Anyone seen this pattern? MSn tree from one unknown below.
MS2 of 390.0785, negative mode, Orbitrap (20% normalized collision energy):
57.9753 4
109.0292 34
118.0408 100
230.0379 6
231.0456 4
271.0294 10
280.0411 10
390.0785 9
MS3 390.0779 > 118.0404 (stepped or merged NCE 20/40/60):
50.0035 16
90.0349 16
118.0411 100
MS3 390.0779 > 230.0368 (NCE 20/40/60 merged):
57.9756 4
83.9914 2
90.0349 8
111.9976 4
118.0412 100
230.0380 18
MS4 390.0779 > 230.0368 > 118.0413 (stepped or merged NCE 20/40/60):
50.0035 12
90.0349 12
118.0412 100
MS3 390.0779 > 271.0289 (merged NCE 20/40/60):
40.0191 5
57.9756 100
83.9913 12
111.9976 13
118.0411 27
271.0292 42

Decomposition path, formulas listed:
C18H12N7O2S- -(C12H8N4O2S)-> C6H4N3-
C18H12N7O2S- -(C6H5N3)-> C12H7N4O2S-
What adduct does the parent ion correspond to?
[M-H]-
Top-ranked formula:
C18H13N7O2S
Candidate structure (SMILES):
c1ccc2c(c1)OCC(c1nn3c(Cn4nnc5ccccc54)nnc3s1)O2
